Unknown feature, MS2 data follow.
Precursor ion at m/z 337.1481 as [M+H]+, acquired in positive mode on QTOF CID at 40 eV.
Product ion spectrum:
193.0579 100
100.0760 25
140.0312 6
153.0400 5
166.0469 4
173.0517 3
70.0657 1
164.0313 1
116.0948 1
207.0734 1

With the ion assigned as [M+H]+, the free molecule has mass 337.1481 - 1.0073 = 336.1408.
Of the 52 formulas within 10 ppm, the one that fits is C16H18F2N4O2 (+3.1 ppm, RDBE 9).
Interpretation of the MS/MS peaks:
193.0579 C10H7F2N2+, loss of C6H12N2O2
100.0760 C5H10NO+, loss of C11H9F2N3O; methylene-morpholinium
Fragments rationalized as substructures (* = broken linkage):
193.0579 *Cc1ccn(-c2c(F)cccc2F)n1
100.0760 *C1CN(C)CCO1
Taken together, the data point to CN1CCOC(C(=O)NCc2ccn(-c3c(F)cccc3F)n2)C1 (C16H18F2N4O2).
